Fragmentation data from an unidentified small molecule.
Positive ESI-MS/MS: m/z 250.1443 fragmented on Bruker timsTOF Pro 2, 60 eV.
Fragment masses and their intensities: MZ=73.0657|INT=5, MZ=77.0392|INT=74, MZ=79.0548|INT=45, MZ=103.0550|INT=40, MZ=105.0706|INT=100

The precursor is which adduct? [M+H]+
exact_mass_neutral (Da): 249.1365
Best-fit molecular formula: C14H19NO3
Candidate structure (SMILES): COC(=O)C(C)(C)NC(=O)Cc1ccccc1C
What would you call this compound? methyl 2-methyl-2-[2-(2-methylphenyl)acetamido]propanoate
